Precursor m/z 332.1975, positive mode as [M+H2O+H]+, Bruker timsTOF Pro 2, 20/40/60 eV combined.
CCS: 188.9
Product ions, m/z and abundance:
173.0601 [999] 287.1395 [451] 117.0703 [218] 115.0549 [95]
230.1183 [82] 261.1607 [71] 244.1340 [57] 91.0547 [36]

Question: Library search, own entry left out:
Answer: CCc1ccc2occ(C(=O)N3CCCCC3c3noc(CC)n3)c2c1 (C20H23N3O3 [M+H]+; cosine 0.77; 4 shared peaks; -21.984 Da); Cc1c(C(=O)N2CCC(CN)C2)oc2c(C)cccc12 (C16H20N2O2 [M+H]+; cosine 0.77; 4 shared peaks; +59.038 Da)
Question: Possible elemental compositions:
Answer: C15H24FN3O3 (-1.6 ppm), C18H23N3O2 (+2.0 ppm), C11H20FN9O (+6.9 ppm), C13H21F2N7 (-9.6 ppm); 26 CHNOPSFCl formulas within 10 ppm
Question: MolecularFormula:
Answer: C18H23N3O2
Question: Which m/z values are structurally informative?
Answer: 91.0547 = benzyl/tropylium
Question: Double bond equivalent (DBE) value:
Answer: 9
Question: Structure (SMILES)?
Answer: COc1ccc2c(c1)C(C)CN(C(=O)CCn1cccn1)CC2
